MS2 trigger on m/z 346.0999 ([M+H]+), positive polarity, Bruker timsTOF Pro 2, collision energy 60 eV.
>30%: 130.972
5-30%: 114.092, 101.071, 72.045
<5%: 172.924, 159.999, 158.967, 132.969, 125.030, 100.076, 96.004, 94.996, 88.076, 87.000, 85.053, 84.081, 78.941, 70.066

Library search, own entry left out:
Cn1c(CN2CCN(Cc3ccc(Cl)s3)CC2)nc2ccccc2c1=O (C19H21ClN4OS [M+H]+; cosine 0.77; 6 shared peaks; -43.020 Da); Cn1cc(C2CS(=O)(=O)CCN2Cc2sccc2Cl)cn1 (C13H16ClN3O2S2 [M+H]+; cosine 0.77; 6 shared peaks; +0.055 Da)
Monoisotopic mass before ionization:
345.0914
What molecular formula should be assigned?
C14H20ClN3O3S
Exercise: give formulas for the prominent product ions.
130.972 C5H4ClS+, 101.071 C4H9N2O+, 72.045 C3H6NO+
Report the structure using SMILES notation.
O=C(CNC(=O)Cc1ccc(Cl)s1)NCCN1CCOCC1
